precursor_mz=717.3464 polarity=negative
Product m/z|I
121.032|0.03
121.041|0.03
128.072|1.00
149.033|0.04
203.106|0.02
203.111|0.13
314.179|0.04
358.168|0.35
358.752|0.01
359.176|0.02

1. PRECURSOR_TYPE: [2M-H]-
2. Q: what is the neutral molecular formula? C17H29NO5S
3. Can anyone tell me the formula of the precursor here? C34H57N2O10S2-
4. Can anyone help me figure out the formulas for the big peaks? 314.179 C16H28NO3S-, 203.111 C10H19O2S-, 128.072 C6H10NO2-, 121.032 C4H9O2S-
5. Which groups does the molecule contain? carboxylic acid, amide, sulfone, pyrrolidine
6. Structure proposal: CC(C)C(C(=O)N1CCC(C)(C(=O)O)C1)S(=O)(=O)C1CCCCC1
7. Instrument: Bruker timsTOF Pro 2
8. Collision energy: 60 eV
9. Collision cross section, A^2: 260.6
